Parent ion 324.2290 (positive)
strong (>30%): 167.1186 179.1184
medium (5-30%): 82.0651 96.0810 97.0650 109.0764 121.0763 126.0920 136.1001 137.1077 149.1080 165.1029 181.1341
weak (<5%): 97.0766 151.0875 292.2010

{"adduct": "[M+H]+", "candidate_formulas": "C15H34NO4P (-2.5 ppm), C17H29N3O3 (+2.6 ppm), C15H26FN7 (-5.1 ppm), C17H29F4N (-5.8 ppm); 15 CHNOPSFCl formulas within 10 ppm", "formula": "C17H29N3O3", "precursor_ion": "C17H30N3O3+", "fragments": "181.1341 C10H17N2O+; 179.1184 C10H15N2O+; 167.1186 C9H15N2O+; 165.1029 C9H13N2O+; 149.1080 C9H13N2+; 137.1077 C8H13N2+; 126.0920 C7H12NO+; 82.0651 C5H8N+", "rdbe": "5", "groups": "methoxy; secondary amine; imidazole", "smiles": "CCn1ccnc1C1OCCC1CNCC1(OC)CCOCC1", "name": "{[(2R,3S)-2-(1-ethyl-1H-imidazol-2-yl)oxolan-3-yl]methyl}[(4-methoxyoxan-4-yl)methyl]amine", "instrument": "Bruker timsTOF Pro 2", "collision_energy": "40 eV", "ccs": "177.8"}
